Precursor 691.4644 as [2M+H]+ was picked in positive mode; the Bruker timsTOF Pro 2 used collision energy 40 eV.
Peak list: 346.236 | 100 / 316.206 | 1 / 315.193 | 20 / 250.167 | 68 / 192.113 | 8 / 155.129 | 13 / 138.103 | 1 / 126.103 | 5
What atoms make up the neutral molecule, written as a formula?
C17H27N7O
Rings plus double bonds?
8
Connectivity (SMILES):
N(Cc1nnc(C(C)C)n1C)C1CC(=O)N(C)C1c1cnn(C)c1C
